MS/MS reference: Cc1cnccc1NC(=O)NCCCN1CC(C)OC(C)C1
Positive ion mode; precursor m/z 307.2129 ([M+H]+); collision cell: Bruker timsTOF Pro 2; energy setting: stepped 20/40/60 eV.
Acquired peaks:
Mz = np.array([307.213,199.145,192.114,173.165,156.139,135.056,128.108,109.076,92.050])
h = np.array([36,10,34,29,8,100,7,36,3])
label = ["C16H27N4O2+","C10H19N2O2+","C10H14N3O+","C9H21N2O+","C9H18NO+","C7H7N2O+","C7H14NO+","C6H9N2+","C6H6N+"]
CCS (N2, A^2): 178.4
